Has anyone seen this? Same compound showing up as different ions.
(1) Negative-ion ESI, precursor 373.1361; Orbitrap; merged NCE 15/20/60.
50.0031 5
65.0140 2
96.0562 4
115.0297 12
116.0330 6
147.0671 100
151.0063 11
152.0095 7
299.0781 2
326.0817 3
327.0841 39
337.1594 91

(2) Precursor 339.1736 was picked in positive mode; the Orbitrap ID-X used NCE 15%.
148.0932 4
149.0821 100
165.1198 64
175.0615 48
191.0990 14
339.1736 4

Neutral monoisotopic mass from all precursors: 338.1667 from 373.1361 as [M+Cl]-, 338.1663 from 339.1736 as [M+H]+.
Formula	C15H20F2N6O
Fragments	from the [M+H]+ precursor, 191.0990 C8H13F2N2O+, 175.0615 C8H7N4O+, 165.1198 C7H15F2N2+, 149.0821 C7H9N4+, 148.0932 C7H12F2N+
Smiles	Cc1cc2nccc(NC(=O)NC3CCN(CC(F)F)CC3)n2n1
